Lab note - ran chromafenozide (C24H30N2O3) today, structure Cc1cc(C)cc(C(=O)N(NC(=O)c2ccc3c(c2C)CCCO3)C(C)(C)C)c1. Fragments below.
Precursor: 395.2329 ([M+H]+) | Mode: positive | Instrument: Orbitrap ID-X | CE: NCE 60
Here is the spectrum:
tall (> 30 %) | 175.0754 [C11H11O2+]
medium (5–30 %) | 133.0646 [C9H9O+]	147.0440 [C9H7O2+]
short (≤ 5 %) | 91.0540 [C7H7+]	105.0696 [C8H9+]	119.0853 [C9H11+]	123.0802	147.0804 [C10H11O+]
